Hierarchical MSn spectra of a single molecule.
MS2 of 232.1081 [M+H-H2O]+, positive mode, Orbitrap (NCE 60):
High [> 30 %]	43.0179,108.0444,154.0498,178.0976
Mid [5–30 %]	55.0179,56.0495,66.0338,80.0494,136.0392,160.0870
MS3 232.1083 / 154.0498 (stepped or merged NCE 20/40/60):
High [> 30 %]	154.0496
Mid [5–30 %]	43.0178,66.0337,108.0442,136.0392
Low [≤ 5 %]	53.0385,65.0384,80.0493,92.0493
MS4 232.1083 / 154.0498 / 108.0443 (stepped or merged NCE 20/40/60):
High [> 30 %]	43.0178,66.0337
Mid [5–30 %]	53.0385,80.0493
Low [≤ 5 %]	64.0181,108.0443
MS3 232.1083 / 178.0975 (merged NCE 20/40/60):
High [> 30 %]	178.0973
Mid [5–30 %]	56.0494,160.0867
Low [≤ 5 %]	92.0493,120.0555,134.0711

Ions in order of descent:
C12H14N3O2+, minus C3H2O gives C9H12N3O+
Q: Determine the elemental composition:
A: C12H15N3O3
Q: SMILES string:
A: Cc1cc(=O)n(CCC(=O)O)c2nn(C)c(C)c12
